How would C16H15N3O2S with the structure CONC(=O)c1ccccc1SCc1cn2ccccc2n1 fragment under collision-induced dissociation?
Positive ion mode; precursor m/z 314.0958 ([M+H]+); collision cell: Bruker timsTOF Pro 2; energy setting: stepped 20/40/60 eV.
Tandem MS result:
- large: 131.061 [C8H7N2+]
- medium: 78.034, 105.045, 267.060 [C15H11N2OS+], 314.096 [C16H16N3O2S+]
- small: 282.070 [C15H12N3OS+]
